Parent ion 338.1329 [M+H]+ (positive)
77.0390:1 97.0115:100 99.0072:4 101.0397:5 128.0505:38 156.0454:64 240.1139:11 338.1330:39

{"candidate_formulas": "C19H19N3OS (+2.2 ppm), C16H17F6N (-2.7 ppm), C13H21F2N3O3S (-4.6 ppm), C14H19F4N3S (+6.1 ppm); 58 CHNOPSFCl formulas within 10 ppm", "formula": "C19H19N3OS", "precursor_ion": "C19H20N3OS+", "fragments": "156.0454 C10H6NO+; 128.0505 C9H6N+; 97.0115 C5H5S+", "smiles": "O=C(c1cccc2cccnc12)N1CCN(Cc2cccs2)CC1", "name": "8-{4-[(thiophen-2-yl)methyl]piperazine-1-carbonyl}quinoline", "instrument": "Bruker timsTOF Pro 2", "collision_energy": "stepped 20/40/60 eV", "ccs": "178.8"}
